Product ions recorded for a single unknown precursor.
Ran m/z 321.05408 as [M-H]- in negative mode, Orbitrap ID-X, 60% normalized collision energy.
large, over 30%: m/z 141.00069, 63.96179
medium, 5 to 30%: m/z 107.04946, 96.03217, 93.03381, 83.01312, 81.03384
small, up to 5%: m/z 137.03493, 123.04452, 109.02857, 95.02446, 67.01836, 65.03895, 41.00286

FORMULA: C14H14N2O5S
SMILES: CC(=NNS(=O)(=O)c1ccccc1)c1c(O)cc(C)oc1=O
